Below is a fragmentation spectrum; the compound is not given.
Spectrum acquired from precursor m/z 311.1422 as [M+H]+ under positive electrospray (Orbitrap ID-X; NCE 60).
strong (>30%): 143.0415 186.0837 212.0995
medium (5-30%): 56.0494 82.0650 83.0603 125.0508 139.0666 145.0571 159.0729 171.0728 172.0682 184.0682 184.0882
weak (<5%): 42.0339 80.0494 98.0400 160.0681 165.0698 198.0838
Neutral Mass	310.1354
Precursor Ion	C13H17F2N6O+
Fragments	212.0995 C10H12F2N3+, 186.0837 C8H10F2N3+, 143.0415 C6H5F2N2+, 82.0650 C5H8N+, 56.0494 C3H6N+
Formula	C13H16F2N6O
Rdbe	8
Groups	tertiary amine, aniline nitrogen, piperazine, pyrimidine
Smiles	Cc1nc(C(F)F)cc(N2CCN(Cc3ncon3)CC2)n1
